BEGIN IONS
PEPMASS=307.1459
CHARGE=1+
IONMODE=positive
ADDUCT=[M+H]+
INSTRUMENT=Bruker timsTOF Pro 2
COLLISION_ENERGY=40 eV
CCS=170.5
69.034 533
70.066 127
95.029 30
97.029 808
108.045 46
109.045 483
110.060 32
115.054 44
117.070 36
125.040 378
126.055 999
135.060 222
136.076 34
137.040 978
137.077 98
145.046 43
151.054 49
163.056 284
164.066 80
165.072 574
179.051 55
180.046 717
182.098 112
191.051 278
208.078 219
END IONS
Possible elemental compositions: C16H19FN2O3 (+2.1 ppm), C11H23ClN6S (-2.4 ppm), C13H24Cl2N4 (+2.7 ppm), C15H24ClFO3 (-3.8 ppm); 32 CHNOPSFCl formulas within 10 ppm. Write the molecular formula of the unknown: C16H19FN2O3. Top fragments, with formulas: 137.040 C8H6FO+; 126.055 C6H8NO2+; 97.029 C5H5O2+. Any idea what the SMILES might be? CNC(=O)C1(C(=O)N2CCC(Oc3cccc(F)c3)C2)CC1.
